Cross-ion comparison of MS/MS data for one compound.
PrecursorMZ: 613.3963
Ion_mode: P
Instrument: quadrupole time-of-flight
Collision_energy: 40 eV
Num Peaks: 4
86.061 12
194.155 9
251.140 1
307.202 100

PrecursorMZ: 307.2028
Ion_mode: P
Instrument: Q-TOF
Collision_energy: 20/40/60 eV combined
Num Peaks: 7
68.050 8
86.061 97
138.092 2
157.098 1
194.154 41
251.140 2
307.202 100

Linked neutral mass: 306.1945 from 613.3963 as [2M+H]+, 306.1955 from 307.2028 as [M+H]+
FORMULA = C17H26N2O3
FRAGMENTS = from the [M+H]+ precursor, 194.154 C12H20NO+; 86.061 C4H8NO+; 68.050 C4H6N+
SMILES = CC(C)(C)c1ccc(OCCNC(=O)C2CC(O)CN2)cc1
